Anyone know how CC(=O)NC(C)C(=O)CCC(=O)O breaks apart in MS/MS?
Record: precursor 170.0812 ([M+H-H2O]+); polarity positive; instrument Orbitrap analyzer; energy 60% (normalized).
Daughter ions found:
large (over 30%): 43.0178 [C2H3O+] / 55.0177 [C3H3O+] / 55.0541 [C4H7+] / 67.0414 [C4H5N+] / 82.0649 [C5H8N+] / 83.0489 [C5H7O+] / 100.0755 [C5H10NO+]
medium (5 to 30%): 86.0598 [C4H8NO+]
